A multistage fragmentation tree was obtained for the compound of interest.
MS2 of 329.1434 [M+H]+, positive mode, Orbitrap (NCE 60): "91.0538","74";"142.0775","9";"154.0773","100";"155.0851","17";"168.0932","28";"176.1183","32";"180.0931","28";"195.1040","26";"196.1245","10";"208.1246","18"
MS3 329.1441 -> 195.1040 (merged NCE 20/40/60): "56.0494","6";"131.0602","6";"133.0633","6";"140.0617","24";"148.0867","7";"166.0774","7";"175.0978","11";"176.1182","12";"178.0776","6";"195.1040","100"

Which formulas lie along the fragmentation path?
C14H22FN4O2S+ -(C5H10O2S)-> C9H12FN4+
Write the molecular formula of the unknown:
C14H21FN4O2S
Resolved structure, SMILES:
CCc1ncnc(N2CCC(NS(=O)(=O)C3CC3)CC2)c1F
